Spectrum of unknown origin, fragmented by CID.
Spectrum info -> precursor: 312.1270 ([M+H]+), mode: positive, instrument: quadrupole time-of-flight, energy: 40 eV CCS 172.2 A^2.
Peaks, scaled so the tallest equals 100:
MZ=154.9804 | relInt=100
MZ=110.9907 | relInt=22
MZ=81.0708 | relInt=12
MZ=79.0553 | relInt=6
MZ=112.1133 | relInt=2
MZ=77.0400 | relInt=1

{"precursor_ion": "C15H22NO4S+", "fragments": "154.9804 C6H3O3S+; 110.9907 C5H3OS+; 81.0708 C6H9+", "formula": "C15H21NO4S", "rdbe": "6", "smiles": "CCOC1CC(N(C)C(=O)c2ccc(C(=O)O)s2)C1(C)C"}
